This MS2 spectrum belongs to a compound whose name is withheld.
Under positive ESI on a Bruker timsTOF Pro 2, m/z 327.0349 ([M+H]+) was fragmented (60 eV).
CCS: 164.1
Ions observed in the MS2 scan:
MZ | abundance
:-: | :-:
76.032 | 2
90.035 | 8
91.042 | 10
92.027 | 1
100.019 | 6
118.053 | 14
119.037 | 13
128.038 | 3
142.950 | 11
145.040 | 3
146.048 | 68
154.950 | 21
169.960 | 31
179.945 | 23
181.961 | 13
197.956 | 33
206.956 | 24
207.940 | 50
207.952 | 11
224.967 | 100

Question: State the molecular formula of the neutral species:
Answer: C13H15BrN2O3
Question: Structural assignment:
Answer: CCOCC(O)Cn1cnc2cc(Br)ccc2c1=O
